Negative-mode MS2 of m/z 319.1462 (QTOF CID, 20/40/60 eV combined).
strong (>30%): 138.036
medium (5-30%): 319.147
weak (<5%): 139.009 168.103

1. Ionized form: [M-H]-
2. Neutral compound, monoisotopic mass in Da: 320.1536
3. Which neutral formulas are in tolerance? C17H21FN2O3 (-0.5 ppm), C14H25ClF4O (+1.5 ppm), C15H21ClN6 (+5.8 ppm), C25H20 (-9.4 ppm), C14H25ClN2O4 (+10.0 ppm); 35 CHNOPSFCl formulas within 10 ppm
4. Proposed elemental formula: C17H21FN2O3
5. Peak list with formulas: 138.036 C7H5FNO-
6. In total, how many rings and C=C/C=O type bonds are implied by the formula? 8
7. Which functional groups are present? amide; benzene ring; aryl fluoride
8. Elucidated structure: O=C(NCCC(=O)N1CC2(CCOCC2)C1)c1ccc(F)cc1
9. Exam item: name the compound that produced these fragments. 4-fluoro-N-(3-{7-oxa-2-azaspiro[3.5]nonan-2-yl}-3-oxopropyl)benzamide
